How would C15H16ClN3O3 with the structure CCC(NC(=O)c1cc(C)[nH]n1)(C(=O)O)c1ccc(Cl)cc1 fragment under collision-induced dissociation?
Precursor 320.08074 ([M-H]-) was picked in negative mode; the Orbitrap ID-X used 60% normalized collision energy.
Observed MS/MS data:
40.01879 36
41.99805 6 CNO-
52.01876 4 C3H2N-
54.03438 13 C3H4N-
65.01396 5 C3HN2-
81.04524 100 C4H5N2-
111.00025 4 C6H4Cl-
164.99794 3 C8H4ClNO-
